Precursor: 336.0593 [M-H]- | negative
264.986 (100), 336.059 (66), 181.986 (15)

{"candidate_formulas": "C13H15N5O2S2 (-0.4 ppm), C10H13F6N3OS (-5.3 ppm), C11H20N3O3PS2 (-5.3 ppm), C16H17ClNO3P (+9.3 ppm); 97 CHNOPSFCl formulas within 10 ppm", "formula": "C13H15N5O2S2", "fragments": "264.986 C9H5N4O2S2-; 181.986 C6H4N3S2-", "rdbe": "9", "smiles": "O=C(CNC(=O)N1CCCC1)Nc1nnc(-c2ccsc2)s1", "instrument": "Bruker timsTOF Pro 2", "collision_energy": "20 eV", "ccs": "184.8"}
